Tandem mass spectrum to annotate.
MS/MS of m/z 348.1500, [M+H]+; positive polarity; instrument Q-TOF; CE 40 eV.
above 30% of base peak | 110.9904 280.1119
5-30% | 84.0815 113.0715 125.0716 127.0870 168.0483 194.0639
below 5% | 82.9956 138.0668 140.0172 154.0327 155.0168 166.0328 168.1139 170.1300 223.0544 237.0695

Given [M+H]+, one obtains M = 348.1500 - 1.0073 = 347.1427 Da.
formula_candidates=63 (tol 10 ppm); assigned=C16H21N5O2S; error=+3.2 ppm; rdbe=9
Taking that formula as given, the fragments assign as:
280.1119 C13H18N3O2S+, loss of C3H4N2
194.0639 C10H12NOS+, loss of C6H10N4O
168.0483 C8H10NOS+, loss of C8H12N4O
154.0327 C7H8NOS+, loss of C9H14N4O
127.0870 C6H11N2O+, loss of C10H11N3OS
125.0716 C6H9N2O+, loss of C10H13N3OS
113.0715 C5H9N2O+, loss of C11H13N3OS
110.9904 C5H3OS+, loss of C11H19N5O
84.0815 C5H10N+, loss of C11H12N4O2S
Fragmentation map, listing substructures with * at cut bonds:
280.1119 *CCNC(=O)N1CCCN(C(=O)c2ccsc2)CC1
194.0639 *CCCN(CC*)C(=O)c1ccsc1
110.9904 *C(=O)c1ccsc1
Note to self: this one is O=C(NCCn1ccnc1)N1CCCN(C(=O)c2ccsc2)CC1, C16H21N5O2S.
